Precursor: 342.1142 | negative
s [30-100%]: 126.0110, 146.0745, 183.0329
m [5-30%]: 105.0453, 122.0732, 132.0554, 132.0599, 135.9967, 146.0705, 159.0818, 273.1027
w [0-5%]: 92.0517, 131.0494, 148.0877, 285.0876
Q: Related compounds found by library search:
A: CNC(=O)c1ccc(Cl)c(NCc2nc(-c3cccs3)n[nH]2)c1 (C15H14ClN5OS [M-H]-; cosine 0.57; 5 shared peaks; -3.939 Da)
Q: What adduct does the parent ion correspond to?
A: [M-H]-
Q: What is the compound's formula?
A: C17H18ClN5O
Q: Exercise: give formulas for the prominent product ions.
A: 273.1027 C16H11N5-, 183.0329 C8H8ClN2O-, 146.0705 C8H8N3-, 135.9967 C7H3ClN-, 126.0110 C6H5ClN-
Q: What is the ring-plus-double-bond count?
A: 11
Q: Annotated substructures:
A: amide; aniline nitrogen; benzene ring; imidazole; pyrimidine; aryl chloride
Q: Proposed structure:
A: CNC(=O)c1cc(Cl)ccc1NCc1cn2c(C)cc(C)nc2n1
Q: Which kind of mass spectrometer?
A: Bruker timsTOF Pro 2
Q: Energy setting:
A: 40 eV
Q: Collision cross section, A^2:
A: 180.6
